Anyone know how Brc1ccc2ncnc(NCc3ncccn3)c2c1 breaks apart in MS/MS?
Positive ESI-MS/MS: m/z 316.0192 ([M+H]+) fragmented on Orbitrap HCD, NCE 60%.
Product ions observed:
- large: 81.0445 / 108.0554 / 208.9709
- medium: 93.0445 / 110.0711 / 111.0551 / 130.0524 / 132.0680 / 157.0633 / 210.0901 / 220.0745 / 235.9819 / 298.9930
- small: 56.0493 / 83.0601 / 181.9600 / 209.9789 / 236.9899 / 286.9932 / 316.0195
